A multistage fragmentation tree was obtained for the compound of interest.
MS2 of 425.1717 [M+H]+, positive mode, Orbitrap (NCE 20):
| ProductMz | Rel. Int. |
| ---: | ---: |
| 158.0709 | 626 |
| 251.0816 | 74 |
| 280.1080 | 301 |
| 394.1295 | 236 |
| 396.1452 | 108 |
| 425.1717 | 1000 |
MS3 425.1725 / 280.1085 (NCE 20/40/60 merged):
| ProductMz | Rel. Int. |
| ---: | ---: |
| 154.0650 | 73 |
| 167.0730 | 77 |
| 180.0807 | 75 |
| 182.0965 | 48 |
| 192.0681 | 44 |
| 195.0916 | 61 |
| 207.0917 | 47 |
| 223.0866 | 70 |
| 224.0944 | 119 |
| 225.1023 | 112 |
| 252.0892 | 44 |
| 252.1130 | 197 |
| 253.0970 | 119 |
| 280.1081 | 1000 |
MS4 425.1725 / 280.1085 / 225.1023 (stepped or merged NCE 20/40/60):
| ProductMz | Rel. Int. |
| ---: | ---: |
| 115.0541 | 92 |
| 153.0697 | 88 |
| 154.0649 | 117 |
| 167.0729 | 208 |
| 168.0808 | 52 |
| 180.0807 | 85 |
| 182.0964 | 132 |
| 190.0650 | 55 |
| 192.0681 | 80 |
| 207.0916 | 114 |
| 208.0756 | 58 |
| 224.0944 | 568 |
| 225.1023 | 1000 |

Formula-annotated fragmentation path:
C24H21N6O2+, minus C8H7N3 gives C16H14N3O2+, minus C2HNO gives C14H13N2O+
Predicted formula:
C24H20N6O2
Can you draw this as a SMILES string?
Cc1ccc(-c2cc(C(=O)NCc3nncn3-c3ccccc3)c3c(C)noc3n2)cc1
